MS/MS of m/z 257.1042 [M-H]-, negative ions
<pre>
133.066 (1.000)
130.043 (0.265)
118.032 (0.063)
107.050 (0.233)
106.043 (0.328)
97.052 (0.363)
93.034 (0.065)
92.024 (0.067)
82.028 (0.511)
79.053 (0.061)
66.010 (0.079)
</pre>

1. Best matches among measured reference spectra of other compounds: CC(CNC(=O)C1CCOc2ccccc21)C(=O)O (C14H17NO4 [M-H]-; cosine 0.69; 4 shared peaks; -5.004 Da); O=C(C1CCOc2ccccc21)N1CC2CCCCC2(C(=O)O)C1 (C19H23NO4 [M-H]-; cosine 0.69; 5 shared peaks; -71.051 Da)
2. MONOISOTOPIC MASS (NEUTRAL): 258.1117
3. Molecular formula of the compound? C13H14N4O2
4. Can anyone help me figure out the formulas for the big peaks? 133.066 C9H9O-; 97.052 C3H5N4-; 82.028 C4H4NO-
5. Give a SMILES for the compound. Cn1ncnc1NC(=O)C1CCOc2ccccc21
6. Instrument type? Bruker timsTOF Pro 2
7. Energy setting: 60 eV
8. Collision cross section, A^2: 158.8
